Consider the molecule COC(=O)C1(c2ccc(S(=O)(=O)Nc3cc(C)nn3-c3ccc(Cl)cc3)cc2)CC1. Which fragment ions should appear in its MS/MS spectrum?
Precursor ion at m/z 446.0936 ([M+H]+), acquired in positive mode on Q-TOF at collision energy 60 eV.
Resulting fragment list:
#Mass, RA
99.000, 8
115.055, 12
126.011, 36
131.062, 5
132.067, 4
145.077, 18
155.062, 21
164.027, 4
165.023, 26
170.072, 4
171.080, 6
172.087, 7
179.038, 51
189.023, 6
190.030, 5
206.049, 100
